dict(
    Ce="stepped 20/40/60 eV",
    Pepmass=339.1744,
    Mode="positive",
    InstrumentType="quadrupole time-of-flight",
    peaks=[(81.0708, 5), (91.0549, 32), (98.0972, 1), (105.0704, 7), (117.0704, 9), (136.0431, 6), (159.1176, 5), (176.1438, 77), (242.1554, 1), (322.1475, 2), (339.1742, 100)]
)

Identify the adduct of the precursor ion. [M+H]+
List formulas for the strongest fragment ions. 176.1438 C12H18N+, 159.1176 C12H15+, 136.0431 C4H10NO2S+, 117.0704 C9H9+, 105.0704 C8H9+, 91.0549 C7H7+, 81.0708 C6H9+
For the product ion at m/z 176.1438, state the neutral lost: C5H9NO3S
What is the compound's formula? C17H26N2O3S
Inferred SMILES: CC1(c2ccccc2)CCCN(C(=O)C(N)CCS(C)(=O)=O)C1
